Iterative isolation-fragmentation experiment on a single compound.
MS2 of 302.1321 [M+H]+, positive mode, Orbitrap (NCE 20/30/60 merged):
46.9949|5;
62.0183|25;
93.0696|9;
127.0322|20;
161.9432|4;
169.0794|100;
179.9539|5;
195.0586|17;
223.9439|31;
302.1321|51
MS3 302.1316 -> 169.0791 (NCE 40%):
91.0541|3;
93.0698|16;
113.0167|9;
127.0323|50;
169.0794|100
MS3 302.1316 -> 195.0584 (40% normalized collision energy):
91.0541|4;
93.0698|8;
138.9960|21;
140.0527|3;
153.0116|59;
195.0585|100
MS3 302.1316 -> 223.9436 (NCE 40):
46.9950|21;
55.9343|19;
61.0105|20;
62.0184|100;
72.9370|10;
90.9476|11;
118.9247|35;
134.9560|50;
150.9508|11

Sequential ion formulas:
C16H20N3OS+ -(C8H7NO)-> C8H13N2S+
C16H20N3OS+ -(C7H9N)-> C9H11N2OS+
Formula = C16H19N3OS
Smiles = Cc1ccc(NC(=O)Nc2nc3c(s2)CC(C)CC3)cc1
